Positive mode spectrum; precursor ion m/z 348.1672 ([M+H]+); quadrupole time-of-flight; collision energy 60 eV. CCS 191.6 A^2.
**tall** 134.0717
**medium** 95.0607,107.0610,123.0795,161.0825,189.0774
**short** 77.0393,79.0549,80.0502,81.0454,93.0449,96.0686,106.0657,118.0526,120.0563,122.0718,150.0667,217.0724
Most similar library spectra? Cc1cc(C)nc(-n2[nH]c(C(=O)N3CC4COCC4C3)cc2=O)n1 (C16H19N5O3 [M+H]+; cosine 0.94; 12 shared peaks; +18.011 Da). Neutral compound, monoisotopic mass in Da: 347.1594. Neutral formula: C16H21N5O4. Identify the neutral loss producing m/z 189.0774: C7H13NO3. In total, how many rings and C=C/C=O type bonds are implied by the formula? 9. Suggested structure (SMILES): CCCOC(=O)CCNC(=O)c1cc(=O)n(-c2nc(C)cc(C)n2)[nH]1.
